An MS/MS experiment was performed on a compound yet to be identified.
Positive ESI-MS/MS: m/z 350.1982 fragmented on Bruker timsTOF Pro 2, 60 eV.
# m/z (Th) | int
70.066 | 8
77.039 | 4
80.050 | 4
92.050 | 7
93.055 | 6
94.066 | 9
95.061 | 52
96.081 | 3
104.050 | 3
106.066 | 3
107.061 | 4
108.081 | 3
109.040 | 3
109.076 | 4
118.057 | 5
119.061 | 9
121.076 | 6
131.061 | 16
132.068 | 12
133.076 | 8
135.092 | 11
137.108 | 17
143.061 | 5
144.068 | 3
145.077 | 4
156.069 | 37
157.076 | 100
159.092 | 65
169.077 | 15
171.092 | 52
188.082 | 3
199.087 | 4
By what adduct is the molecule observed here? [M+H]+. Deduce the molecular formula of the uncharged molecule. C20H23N5O. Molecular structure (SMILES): c1(C2CC2)nc2ccccc2n1CC(=O)N1CCCC1c1cnn(C)c1.
